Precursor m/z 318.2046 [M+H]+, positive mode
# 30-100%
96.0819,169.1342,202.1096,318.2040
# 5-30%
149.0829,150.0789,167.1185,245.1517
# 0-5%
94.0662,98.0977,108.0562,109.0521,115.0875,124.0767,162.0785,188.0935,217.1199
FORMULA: C15H23N7O
RDBE: 8
GROUPS: amide; tertiary amine; piperidine; pyrimidine
SMILES: c1c(C)nc2ncnn2c1NC1CCN(CC(=O)N(C)C)CC1
INSTRUMENT: Bruker timsTOF Pro 2
COLLISION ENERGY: stepped 20/40/60 eV
CCS: 176.7
